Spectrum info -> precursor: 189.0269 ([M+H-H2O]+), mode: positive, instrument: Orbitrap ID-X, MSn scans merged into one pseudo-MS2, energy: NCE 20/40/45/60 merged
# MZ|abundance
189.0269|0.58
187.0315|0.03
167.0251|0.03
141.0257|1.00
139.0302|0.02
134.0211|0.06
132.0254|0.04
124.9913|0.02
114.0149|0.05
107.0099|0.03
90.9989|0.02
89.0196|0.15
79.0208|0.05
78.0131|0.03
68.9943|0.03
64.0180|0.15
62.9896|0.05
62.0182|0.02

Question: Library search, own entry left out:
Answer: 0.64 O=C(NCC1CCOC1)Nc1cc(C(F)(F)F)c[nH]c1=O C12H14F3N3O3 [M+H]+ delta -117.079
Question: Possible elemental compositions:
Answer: C7H5F3N2O2 (-0.6 ppm), C12H8ClF (+1.6 ppm), C8H9F2O2P (-3.1 ppm), C10H4F2N2O (+4.9 ppm); 6 CHNOPSFCl formulas within 5 ppm
Question: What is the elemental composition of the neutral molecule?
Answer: C7H5F3N2O2
Question: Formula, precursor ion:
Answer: C7H4F3N2O+
Question: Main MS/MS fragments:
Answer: 141.0257 C6H3F2N2+
Question: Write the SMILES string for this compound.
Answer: Nc1nccc(C(F)(F)F)c1C(=O)O
Question: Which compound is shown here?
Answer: 2-AMINO-4-(TRIFLUOROMETHYL)NICOTINIC ACID
